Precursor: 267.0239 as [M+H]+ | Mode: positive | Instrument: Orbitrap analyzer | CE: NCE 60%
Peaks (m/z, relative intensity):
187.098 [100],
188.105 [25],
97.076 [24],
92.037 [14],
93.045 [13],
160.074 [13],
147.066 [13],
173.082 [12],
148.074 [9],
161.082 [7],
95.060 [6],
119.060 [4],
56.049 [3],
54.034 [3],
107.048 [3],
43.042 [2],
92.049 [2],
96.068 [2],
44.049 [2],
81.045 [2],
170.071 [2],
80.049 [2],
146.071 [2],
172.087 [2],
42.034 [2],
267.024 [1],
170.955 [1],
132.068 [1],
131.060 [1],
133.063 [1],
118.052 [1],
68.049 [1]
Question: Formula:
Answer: C10H11BrN4
Question: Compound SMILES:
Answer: Brc1c[nH]c(-c2nnc3n2CCCC3)c1
